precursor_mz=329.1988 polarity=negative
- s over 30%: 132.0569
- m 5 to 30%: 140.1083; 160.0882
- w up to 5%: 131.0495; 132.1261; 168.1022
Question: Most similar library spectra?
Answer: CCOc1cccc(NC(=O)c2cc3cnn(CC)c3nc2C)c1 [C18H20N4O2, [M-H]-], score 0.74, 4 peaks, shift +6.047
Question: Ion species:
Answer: [M-H]-
Question: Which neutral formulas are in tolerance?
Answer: C11H26N10S (-0.6 ppm), C18H26N4O2 (+1.5 ppm), C16H31N2O3P (-3.5 ppm), C11H23FN10O (+6.2 ppm), C15H30N4O2S (-8.7 ppm); 20 CHNOPSFCl formulas within 10 ppm
Question: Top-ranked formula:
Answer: C18H26N4O2
Question: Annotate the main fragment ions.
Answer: 160.0882 C9H10N3-; 140.1083 C8H14NO-; 132.0569 C7H6N3-
Question: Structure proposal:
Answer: CCn1c(NC(=O)CCCNC(=O)C(C)(C)C)nc2ccccc21
Question: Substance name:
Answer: 4-(2,2-dimethylpropanamido)-N-(1-ethyl-1H-1,3-benzodiazol-2-yl)butanamide
Question: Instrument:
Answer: Bruker timsTOF Pro 2
Question: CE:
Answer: 40 eV
Question: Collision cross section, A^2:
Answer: 185.7
